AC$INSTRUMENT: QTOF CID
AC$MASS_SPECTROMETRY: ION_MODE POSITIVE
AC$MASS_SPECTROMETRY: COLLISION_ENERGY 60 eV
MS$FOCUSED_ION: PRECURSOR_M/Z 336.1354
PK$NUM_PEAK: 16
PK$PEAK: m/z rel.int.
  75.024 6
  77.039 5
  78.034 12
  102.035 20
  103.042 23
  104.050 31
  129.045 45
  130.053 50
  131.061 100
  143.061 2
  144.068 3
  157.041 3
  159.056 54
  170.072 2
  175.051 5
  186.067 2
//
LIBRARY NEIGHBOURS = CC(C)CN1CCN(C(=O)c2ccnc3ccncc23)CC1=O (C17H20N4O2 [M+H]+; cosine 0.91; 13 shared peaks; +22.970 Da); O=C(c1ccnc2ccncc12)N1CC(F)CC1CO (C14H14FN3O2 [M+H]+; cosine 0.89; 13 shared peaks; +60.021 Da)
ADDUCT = [M+H]+
CANDIDATE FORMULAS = C11H21F4N3O2S (-2.8 ppm), C10H24Cl2FN5O2 (-2.9 ppm), C10H19FN7O3P (+3.0 ppm), C19H17N3O3 (+3.4 ppm); 59 CHNOPSFCl formulas within 10 ppm
FORMULA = C19H17N3O3
DIAGNOSTIC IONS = 77.039 = phenyl
SMILES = O=C(c1ccnc2ccncc12)N1CCOC(c2cccc(O)c2)C1
